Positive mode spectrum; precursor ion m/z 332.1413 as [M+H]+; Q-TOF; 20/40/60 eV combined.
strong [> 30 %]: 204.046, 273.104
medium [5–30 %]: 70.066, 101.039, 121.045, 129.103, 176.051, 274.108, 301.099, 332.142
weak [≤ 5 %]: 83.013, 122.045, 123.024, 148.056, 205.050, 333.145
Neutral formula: C17H18FN3O3. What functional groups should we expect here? amide; benzene ring; pyrrolidine; aryl fluoride. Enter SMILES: CNC(=O)C1CCCN1C(=O)Cc1coc(-c2ccc(F)cc2)n1.
